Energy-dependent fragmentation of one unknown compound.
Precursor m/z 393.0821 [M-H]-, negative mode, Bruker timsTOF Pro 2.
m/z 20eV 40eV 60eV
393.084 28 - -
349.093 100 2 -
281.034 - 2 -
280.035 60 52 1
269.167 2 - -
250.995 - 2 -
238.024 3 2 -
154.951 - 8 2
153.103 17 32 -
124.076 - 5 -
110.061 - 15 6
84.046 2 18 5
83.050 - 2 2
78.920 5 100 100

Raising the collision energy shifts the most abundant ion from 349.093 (C17H22BrN2O-) to 78.920 (Br-).
{"fragments": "349.093 C17H22BrN2O-; 280.035 C13H15BrNO-; 153.103 C8H13N2O-; 110.061 C6H8NO-; 84.046 C4H6NO-; 78.920 Br-", "formula": "C18H23BrN2O3", "smiles": "CCC(c1ccc(Br)cc1)N1CCN(C(=O)C2(C(=O)O)CC2)CC1"}
